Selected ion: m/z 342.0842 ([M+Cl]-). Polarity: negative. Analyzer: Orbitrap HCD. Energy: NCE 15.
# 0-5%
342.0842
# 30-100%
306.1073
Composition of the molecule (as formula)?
C12H16F3N3O3
What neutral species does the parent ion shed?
ClH (hydrogen chloride) to 306.1073
In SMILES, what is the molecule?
Cc1c(C(=O)NC2(CCO)CCOC2)n[nH]c1C(F)(F)F
